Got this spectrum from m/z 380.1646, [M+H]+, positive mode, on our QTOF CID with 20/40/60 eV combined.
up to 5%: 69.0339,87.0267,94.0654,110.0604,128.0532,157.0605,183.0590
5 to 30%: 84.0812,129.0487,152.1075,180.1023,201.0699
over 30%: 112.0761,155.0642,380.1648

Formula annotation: C18H25N3O4S
Key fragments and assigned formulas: 180.1023 C10H14NO2+, 155.0642 C7H11N2S+, 129.0487 C5H9N2S+, 112.0761 C6H10NO+, 84.0812 C5H10N+
Which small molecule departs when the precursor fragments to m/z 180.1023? C8H12N2O2S
Structure, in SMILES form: Cc1nc(NC(=O)C(C)OC(=O)C2CCN(C(=O)C3CC3)CC2)sc1C
